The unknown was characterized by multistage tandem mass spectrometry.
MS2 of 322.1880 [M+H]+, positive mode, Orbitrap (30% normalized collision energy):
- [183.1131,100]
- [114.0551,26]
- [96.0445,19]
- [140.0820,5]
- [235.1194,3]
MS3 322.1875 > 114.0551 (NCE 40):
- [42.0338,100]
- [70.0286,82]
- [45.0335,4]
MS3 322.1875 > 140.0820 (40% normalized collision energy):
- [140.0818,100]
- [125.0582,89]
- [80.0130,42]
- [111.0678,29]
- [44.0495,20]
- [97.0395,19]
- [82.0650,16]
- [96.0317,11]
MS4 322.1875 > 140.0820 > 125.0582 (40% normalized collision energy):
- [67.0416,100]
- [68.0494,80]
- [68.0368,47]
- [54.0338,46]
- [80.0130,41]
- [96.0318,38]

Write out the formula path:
C15H24N5O3+ -(C10H16N4O)-> C5H8NO2+
C15H24N5O3+ -(C9H14N2O2)-> C6H10N3O+ -(CH3)-> C5H7N3O+
FORMULA: C15H23N5O3
SMILES: CN(C)c1ccc(OC2CCN(C(=O)N3CCOCC3)C2)nn1
